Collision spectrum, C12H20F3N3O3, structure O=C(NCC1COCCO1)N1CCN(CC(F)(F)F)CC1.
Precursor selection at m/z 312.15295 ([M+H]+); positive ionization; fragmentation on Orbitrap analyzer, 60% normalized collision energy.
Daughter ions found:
low abundance [≤ 5 %]: m/z 57.03354,84.08078,150.05258,152.06824,166.07136
less abundant [5–30 %]: m/z 42.03393,56.04955,70.06516,84.06822,99.04411,106.04633,110.02130,138.05264,167.07933,195.07413
abundant [> 30 %]: m/z 44.04957,70.02876,126.05255,153.06351,169.09483
